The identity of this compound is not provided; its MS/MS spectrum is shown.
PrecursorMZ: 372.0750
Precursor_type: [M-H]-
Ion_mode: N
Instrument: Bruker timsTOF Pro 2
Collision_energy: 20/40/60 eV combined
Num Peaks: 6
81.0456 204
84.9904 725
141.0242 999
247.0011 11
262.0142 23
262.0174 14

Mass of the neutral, [M-H]- basis: 372.0750 + 1.0073 = 373.0823 Da
Entry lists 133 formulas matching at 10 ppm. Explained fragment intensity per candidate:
C10H20ClN5O6S 0.0 ppm, 100%
C14H14F3N5O2S +0.7 ppm, 100%
C19H17ClFN3S +1.9 ppm, 100%
Explained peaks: C14H14F3N5O2S ties C10H20ClN5O6S. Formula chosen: C14H14F3N5O2S (+0.7 ppm, RDBE 9).
My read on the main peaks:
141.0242 C4H5N4S-, loss of C10H8F3NO2
84.9904 CF3O-, loss of C13H13N5OS
The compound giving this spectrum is 2-[(1-cyclopropyl-1H-1,2,3,4-tetrazol-5-yl)sulfanyl]-N-{[2-(trifluoromethoxy)phenyl]methyl}acetamide, C14H14F3N5O2S, SMILES O=C(CSc1nnnn1C1CC1)NCc1ccccc1OC(F)(F)F.
